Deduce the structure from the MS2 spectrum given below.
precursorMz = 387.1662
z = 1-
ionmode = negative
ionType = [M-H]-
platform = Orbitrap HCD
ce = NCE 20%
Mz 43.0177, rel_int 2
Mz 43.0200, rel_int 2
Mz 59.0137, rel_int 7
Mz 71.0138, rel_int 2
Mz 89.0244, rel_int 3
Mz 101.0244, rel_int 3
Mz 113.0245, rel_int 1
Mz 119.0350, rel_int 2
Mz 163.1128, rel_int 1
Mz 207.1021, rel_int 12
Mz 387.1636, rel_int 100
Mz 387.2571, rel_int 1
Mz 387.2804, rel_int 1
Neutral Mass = 388.1733
Precursor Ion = C18H27O9-
Fragments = 207.1021 C12H15O3-; 89.0244 C3H5O3-; 59.0137 C2H3O2-
Neutral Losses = C6H12O6 (a hexose) to 207.1021
Diagnostic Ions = 59.0137 = acetate or sugar cross-ring ion
Formula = C18H28O9
Rdbe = 5
Class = Lipids and lipid-like molecules > Fatty Acyls > Fatty acyl glycosides
Np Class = Fatty acids > Fatty acyl glycosides > Fatty acyl glycosides of mono- and disaccharides
Groups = carboxylic acid, ketone, alcohol, glycoside
Smiles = O=C(O)CC1CCC(=O)C1CC=CCCOC1OC(CO)C(O)C(O)C1O
Reported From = Solanum tuberosum, Origanum vulgare, Origanum dictamnus, Breynia vitis-idaea, among others
